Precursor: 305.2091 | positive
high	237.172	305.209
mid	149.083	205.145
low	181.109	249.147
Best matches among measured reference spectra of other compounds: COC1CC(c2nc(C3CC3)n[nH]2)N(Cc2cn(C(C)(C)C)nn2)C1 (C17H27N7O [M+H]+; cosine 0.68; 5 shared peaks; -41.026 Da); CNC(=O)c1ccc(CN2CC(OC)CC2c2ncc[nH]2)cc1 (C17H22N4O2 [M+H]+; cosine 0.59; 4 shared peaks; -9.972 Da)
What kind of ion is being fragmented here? [M+H]+
So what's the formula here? C15H24N6O
What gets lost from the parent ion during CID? C4H8 (butene) to 249.147
Functional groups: methoxy, tertiary amine, pyrrolidine, imidazole
Structure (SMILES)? O(C)C1CC(c2ncc[nH]2)N(Cc2cn(C(C)(C)C)nn2)C1
Proper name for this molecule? 1-tert-butyl-4-{[(4R)-2-(1H-imidazol-2-yl)-4-methoxypyrrolidin-1-yl]methyl}-1H-1,2,3-triazole
Instrument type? Bruker timsTOF Pro 2
Which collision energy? 20 eV
Collision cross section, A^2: 177.8
